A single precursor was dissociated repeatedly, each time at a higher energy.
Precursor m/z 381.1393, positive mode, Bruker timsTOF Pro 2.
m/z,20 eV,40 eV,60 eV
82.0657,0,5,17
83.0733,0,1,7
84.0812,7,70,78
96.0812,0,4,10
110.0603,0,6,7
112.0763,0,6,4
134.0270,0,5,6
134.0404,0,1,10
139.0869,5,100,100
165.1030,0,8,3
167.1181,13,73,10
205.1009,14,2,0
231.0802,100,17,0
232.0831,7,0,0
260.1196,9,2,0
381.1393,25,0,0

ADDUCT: [M+H]+
FRAGMENTS: 167.1181 C9H15N2O+; 139.0869 C7H11N2O+; 134.0404 C8H5FN+; 96.0812 C6H10N+; 84.0812 C5H10N+; 82.0657 C5H8N+
FORMULA: C17H21FN4O3S
SMILES: N#Cc1ccc(CNC(=O)N2CCCC(N3CCCS3(=O)=O)C2)cc1F
